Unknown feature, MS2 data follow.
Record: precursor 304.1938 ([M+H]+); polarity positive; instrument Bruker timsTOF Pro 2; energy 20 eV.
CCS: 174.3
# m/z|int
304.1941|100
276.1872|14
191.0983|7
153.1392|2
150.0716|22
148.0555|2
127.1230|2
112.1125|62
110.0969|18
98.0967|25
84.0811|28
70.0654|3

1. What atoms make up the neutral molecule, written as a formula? C16H22FN5
2. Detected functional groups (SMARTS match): secondary amine, tertiary amine, benzene ring, piperidine, aryl fluoride
3. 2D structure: CC1CC(NCc2cn(-c3ccc(F)cc3)nn2)CCN1C
